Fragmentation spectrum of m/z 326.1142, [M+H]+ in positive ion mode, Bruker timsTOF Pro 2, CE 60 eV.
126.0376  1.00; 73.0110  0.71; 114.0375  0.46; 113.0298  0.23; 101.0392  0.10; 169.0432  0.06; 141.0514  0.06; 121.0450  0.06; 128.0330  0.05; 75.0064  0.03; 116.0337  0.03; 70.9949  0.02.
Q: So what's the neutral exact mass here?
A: 325.1060
Q: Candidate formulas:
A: C15H17F2N3OS (+2.7 ppm), C9H19N5O6S (+4.1 ppm), C13H19F3NO3P (+4.5 ppm), C8H18F3N3O7 (-8.5 ppm), C14H16F5NO2 (-9.8 ppm); 56 CHNOPSFCl formulas within 10 ppm
Q: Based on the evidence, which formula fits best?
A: C15H17F2N3OS
Q: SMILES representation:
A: Cc1cnc(CCNC(=O)NCCc2cc(F)cc(F)c2)s1
